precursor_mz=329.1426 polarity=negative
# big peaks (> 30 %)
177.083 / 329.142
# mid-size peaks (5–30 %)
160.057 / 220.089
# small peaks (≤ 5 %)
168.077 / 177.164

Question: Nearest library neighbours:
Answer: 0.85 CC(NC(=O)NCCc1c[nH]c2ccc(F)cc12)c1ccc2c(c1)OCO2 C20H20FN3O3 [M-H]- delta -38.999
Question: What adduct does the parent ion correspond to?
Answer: [M-H]-
Question: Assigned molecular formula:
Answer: C17H19FN4O2
Question: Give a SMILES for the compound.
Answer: Cc1noc(C)c1CNC(=O)NCCc1c[nH]c2cc(F)ccc12
Question: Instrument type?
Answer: Bruker timsTOF Pro 2
Question: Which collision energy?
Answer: 20 eV
Question: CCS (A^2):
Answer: 172.3
